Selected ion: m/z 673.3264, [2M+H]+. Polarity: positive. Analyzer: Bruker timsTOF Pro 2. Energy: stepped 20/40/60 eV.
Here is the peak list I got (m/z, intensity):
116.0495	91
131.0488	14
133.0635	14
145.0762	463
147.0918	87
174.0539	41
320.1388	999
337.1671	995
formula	C19H20N4O2
smiles	CN(Cc1cccc(C#N)c1)C(=O)NCCc1cccc(C(N)=O)c1
